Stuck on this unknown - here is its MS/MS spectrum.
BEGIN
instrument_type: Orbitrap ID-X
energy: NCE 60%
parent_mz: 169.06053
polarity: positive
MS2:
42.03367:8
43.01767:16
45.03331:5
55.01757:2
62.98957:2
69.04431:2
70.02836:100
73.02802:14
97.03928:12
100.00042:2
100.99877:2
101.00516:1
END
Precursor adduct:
[M+H]+
Formula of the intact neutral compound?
C7H8N2O3
Top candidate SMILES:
O=C(O)CCn1cnccc1=O
